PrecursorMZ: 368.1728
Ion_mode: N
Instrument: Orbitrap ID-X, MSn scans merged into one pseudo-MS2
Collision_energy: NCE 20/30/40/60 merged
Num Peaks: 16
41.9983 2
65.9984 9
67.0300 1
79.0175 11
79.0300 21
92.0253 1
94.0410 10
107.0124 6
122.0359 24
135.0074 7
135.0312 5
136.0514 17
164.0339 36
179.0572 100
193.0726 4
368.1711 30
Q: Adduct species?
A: [M-H]-
Q: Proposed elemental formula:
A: C19H23N5O3
Q: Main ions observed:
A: 179.0572 C7H7N4O2-; 164.0339 C6H4N4O2-; 135.0312 C5H3N4O-
Q: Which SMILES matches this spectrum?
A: c1cc(NC(=O)Cn2cnc3c2c(=O)n(C)c(=O)n3C)ccc1C(C)CC
